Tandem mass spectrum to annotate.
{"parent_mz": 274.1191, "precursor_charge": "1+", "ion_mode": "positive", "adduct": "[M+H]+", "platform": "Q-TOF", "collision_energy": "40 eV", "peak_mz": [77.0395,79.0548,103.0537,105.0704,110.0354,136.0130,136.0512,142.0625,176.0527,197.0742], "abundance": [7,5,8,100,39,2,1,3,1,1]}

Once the [M+H]+ adduct is accounted for, M = 274.1191 - 1.0073 = 273.1118 Da.
formula_candidates=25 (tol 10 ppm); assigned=C14H15N3O3; error=+1.8 ppm; rdbe=9
Product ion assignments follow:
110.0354 C4H4N3O+, loss of C10H12O2
105.0704 C8H9+, loss of C6H7N3O3
103.0537 C8H7+, loss of C6H9N3O3
79.0548 C6H7+, loss of C8H9N3O3
77.0395 C6H5+, loss of C8H11N3O3; phenyl
Assign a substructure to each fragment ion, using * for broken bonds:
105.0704 *C(C)c1ccccc1
103.0537 *C(C)c1ccccc1
79.0548 *c1ccccc1
77.0395 *c1ccccc1
Solution: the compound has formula C14H15N3O3 and SMILES COC(=O)c1[nH]ncc1NC(=O)C(C)c1ccccc1.
Stereoisomers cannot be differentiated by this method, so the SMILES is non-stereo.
